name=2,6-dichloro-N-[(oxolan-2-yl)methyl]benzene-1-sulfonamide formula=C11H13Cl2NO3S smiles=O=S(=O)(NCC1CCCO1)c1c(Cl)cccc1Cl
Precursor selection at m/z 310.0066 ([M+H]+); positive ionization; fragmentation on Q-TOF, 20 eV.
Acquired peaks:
+++ (30-100%): [85.0647 [C5H9O+],225.9495 [C6H6Cl2NO2S+],208.9232 [C6H3Cl2O2S+],237.9498 [C7H6Cl2NO2S+]]
++ (5-30%): [164.0380 [C5H10NO3S+]]
